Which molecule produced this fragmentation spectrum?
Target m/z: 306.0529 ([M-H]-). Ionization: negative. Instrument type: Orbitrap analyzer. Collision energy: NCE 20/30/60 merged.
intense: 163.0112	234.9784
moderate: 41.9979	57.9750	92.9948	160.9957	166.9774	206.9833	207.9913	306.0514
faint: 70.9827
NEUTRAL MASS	307.0602
PRECURSOR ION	C11H11F3N3O2S-
FRAGMENTS	41.9979 CNO-
DIAGNOSTIC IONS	41.9979 = cyanate
FORMULA	C11H12F3N3O2S
RDBE	6
GROUPS	amide; thioether; pyrrolidine; pyrimidine; trifluoromethyl
SMILES	O=C(CSc1nc(=O)cc(C(F)(F)F)[nH]1)N1CCCC1
